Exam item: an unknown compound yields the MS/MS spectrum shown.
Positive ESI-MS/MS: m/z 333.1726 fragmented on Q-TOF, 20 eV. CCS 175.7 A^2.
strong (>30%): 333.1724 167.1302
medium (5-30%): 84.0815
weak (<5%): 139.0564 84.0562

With [M+H]+ as the ion type, we get M = 333.1726 - 1.0073 = 332.1653.
Taking C17H21FN4O2 from the 40 candidates at 10 ppm (+1.4 ppm error, RDBE 9).
Observed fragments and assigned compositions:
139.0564 C8H8FO+, loss of C9H14N4O
84.0815 C5H10N+, loss of C12H12FN3O2; tetrahydropyridinium (piperidine type)
Substructures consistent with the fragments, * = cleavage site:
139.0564 *Cc1cc(F)ccc1OC
84.0815 *C1CCCCN1*
Compound: COc1ccc(F)cc1CC(=O)N1CCCCC1c1n[nH]c(C)n1; Formula: C17H21FN4O2
